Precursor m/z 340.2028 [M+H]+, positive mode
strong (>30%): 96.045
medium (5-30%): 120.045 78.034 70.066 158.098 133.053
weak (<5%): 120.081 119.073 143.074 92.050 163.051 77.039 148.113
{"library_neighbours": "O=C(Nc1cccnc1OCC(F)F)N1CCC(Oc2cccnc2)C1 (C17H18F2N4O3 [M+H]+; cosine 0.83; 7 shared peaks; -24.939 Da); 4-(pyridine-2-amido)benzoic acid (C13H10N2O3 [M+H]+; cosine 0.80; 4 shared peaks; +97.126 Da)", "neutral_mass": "339.1947", "candidate_formulas": "C20H25N3O2 (+2.5 ppm), C15H26ClN7 (+5.0 ppm), C25H25N (-9.4 ppm); 29 CHNOPSFCl formulas within 10 ppm", "formula": "C20H25N3O2", "fragments": "120.045 C7H6NO+, 96.045 C5H6NO+, 78.034 C5H4N+", "diagnostic_ions": "77.039 = phenyl, 70.066 = pyrrolinium (proline/pyrrolidine immonium)", "rdbe": "10", "smiles": "CCc1cccc(CC)c1NC(=O)N1CCC(Oc2cccnc2)C1", "instrument": "Bruker timsTOF Pro 2", "collision_energy": "60 eV", "ccs": "184.8"}
